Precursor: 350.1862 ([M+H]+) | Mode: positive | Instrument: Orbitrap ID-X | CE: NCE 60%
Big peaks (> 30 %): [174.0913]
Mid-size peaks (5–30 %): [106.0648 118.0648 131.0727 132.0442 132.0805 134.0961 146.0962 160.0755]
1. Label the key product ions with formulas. 174.0913 C11H12NO+; 146.0962 C10H12N+; 132.0442 C8H6NO+
2. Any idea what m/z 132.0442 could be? C8H6NO+
3. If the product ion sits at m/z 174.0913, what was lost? C10H12N2O
4. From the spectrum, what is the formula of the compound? C21H23N3O2
5. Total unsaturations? 12
6. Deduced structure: Cc1ccc(N2CC(NC(=O)N3CCCc4ccccc43)CC2=O)cc1
